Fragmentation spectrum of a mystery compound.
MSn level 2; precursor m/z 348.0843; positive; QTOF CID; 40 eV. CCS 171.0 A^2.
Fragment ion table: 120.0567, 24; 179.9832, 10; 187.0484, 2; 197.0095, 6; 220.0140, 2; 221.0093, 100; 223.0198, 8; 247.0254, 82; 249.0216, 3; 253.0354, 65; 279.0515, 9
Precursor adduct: [M+H]+
Assigned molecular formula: C13H13ClF3N5O
Which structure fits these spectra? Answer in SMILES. COC1CC(c2ncn[nH]2)N(c2ncc(C(F)(F)F)cc2Cl)C1
